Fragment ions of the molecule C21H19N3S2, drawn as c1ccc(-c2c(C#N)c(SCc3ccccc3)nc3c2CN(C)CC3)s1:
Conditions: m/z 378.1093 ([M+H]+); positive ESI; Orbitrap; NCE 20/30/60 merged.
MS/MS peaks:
S (30-100%):
378.109 [C21H20N3S2+], 335.067 [C19H15N2S2+], 91.054 [C7H7+]
M (5-30%):
44.049 [C2H6N+]
W (0-5%):
65.038
